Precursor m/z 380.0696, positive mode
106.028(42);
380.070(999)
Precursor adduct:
[M+H]+
Monoisotopic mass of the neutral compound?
379.0627
Possible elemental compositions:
C19H13N3O4S (-0.9 ppm), C11H15ClFN7O3S (-1.7 ppm), C10H19ClFN3O7S (+1.8 ppm), C21H14ClNO4 (+3.1 ppm), C10H21NO10S2 (+4.3 ppm); 78 CHNOPSFCl formulas within 5 ppm
Give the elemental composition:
C19H13N3O4S
RDBE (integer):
15
Predicted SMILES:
O=C(Oc1ccc(NC2=NS(=O)(=O)c3ccccc32)cc1)c1cccnc1
Instrument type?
Orbitrap ID-X
Energy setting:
NCE 20
